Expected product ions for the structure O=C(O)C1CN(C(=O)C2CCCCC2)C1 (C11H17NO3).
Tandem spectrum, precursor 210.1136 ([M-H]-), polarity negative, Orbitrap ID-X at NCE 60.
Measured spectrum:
strong (>30%): 41.998 139.112 166.123
medium (5-30%): 41.003 52.019 54.034 71.050
